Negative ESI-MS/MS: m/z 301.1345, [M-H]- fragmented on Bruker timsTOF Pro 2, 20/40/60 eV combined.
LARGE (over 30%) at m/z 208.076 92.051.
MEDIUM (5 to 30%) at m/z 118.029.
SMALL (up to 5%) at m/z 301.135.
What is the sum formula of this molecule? C20H18N2O
Which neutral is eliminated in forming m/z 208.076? C6H7N
Unsaturation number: 13
SMILES: c1(CC(=O)NC2CC2c2cccc3ccccc23)ccncc1
Name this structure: N-[(1R,2S)-2-(naphthalen-1-yl)cyclopropyl]-2-(pyridin-4-yl)acetamide
